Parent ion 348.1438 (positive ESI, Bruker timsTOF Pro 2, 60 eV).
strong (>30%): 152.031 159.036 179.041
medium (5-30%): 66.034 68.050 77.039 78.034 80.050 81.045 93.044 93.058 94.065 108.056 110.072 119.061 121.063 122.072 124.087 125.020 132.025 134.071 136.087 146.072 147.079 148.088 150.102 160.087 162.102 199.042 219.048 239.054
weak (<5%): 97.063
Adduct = [M+H]+
Neutral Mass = 347.1358
Formula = C17H16F3N5
Fragments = 179.041 C9H5F2N2+; 159.036 C9H4FN2+; 152.031 C8H4F2N+; 148.088 C8H10N3+; 93.044 C5H5N2+
Groups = aniline nitrogen; nitrile; benzene ring; trifluoromethyl
Smiles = N#Cc1ccc(C(F)(F)F)c(NCc2nnc(C3CC3)n2C2CC2)c1
